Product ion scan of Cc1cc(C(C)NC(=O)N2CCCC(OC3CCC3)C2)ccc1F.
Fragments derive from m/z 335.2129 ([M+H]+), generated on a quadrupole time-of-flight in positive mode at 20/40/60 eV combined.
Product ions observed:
84.082; 100.0 "C5H10N+" / 137.077; 84.7 "C9H10F+" / 199.145; 62.7 "C10H19N2O2+" / 156.139; 51.6 "C9H18NO+" / 115.055; 28.7 "C9H7+" / 182.118; 25.8 "C10H16NO2+" / 145.098; 24.3 "C6H13N2O2+" / 335.214; 23.1 "C19H28FN2O2+" / 138.128; 21.9 "C9H16N+" / 117.071; 20.5 / 281.167; 15.2 "C15H22FN2O2+" / 91.055; 12.8 / 127.087; 10.0 "C6H11N2O+" / 128.071; 6.3 "C6H10NO2+" / 102.092; 4.7 "C5H12NO+" / 109.045; 4.4 "C7H6F+" / 135.061; 4.4 "C9H8F+" / 114.092; 3.6 "C6H12NO+" / 263.157; 2.2 "C15H20FN2O+"
Ion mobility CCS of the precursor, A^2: 178.8
